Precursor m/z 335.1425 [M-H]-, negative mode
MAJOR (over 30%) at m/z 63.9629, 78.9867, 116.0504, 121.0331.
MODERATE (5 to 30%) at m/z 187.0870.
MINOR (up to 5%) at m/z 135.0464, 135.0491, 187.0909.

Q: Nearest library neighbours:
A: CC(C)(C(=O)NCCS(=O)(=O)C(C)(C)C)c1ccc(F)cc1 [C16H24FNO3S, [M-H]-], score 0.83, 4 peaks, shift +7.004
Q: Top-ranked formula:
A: C17H24N2O3S
Q: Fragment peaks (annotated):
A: 187.0870 C11H11N2O-; 121.0331 C4H9O2S-; 116.0504 C8H6N-; 78.9867 CH3O2S-; 63.9629 O2S-
Q: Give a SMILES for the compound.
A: CC(C)(C)S(=O)(=O)CCNC(=O)CCn1ccc2ccccc21
Q: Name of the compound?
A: 3-(1H-indol-1-yl)-N-[2-(2-methylpropane-2-sulfonyl)ethyl]propanamide
Q: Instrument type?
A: Bruker timsTOF Pro 2
Q: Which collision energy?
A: 40 eV
Q: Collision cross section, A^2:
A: 184.5
